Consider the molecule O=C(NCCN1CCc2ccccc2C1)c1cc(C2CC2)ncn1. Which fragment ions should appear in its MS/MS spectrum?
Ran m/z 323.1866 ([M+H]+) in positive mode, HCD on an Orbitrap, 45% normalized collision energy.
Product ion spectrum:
dominant, >30%	190.098 [C10H12N3O+]
intermediate, 5-30%	119.060 [C7H7N2+],134.096 [C9H12N+],137.071,146.071 [C8H8N3+]
minor, <5%	92.049,147.055 [C8H7N2O+],160.112 [C11H14N+]
